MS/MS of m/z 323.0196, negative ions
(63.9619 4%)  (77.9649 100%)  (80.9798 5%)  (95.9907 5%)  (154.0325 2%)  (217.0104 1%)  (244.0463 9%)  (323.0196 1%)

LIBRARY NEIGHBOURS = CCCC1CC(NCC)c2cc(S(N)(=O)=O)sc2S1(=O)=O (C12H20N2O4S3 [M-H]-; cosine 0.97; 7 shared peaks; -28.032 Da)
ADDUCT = [M-H]-
FORMULA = C10H16N2O4S3
PRECURSOR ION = C10H15N2O4S3-
SMILES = C1C(NCC)c2cc(S(N)(=O)=O)sc2S(=O)(=O)C1C
NAME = dorzolamide
INSTRUMENT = Orbitrap ID-X
COLLISION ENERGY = NCE 45%
